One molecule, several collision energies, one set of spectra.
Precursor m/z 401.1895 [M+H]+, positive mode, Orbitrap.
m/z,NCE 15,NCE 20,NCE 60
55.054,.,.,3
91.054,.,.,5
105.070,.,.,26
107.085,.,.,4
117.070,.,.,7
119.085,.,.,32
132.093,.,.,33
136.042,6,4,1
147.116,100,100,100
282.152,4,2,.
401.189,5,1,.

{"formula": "C22H28N2O3S", "smiles": "CC(C)(C)c1ccc(CN(C(=O)Nc2ccccc2)C2CCS(=O)(=O)C2)cc1"}
